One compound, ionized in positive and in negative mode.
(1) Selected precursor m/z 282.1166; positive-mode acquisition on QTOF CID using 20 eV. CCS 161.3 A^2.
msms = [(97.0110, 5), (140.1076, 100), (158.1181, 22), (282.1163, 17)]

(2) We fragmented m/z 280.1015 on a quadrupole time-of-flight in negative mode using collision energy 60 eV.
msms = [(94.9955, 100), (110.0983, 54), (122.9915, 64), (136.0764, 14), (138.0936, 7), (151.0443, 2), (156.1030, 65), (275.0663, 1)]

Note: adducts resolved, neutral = 281.1093 from 282.1166 as [M+H]+; 281.1088 from 280.1015 as [M-H]-.
FORMULA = C14H19NO3S
FRAGMENTS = from the [M+H]+ precursor, 158.1181 C8H16NO2+, 140.1076 C8H14NO+, 97.0110 C5H5S+
SMILES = O=C(O)CCC1CCCCN1C(=O)Cc1ccsc1
